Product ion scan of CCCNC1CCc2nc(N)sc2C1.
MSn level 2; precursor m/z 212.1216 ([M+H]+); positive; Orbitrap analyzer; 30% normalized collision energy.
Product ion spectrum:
153.0478 <100> "C7H9N2S+" | 111.0260 <7> | 94.0649 <5> | 126.0369 <3> "C6H8NS+"
